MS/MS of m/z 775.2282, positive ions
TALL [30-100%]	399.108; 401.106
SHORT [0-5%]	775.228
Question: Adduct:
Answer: [2M+Na]+
Question: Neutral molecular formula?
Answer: C19H21ClN2O4
Question: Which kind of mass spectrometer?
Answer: Bruker timsTOF Pro 2
Question: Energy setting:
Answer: stepped 20/40/60 eV
Question: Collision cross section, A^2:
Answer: 259.2
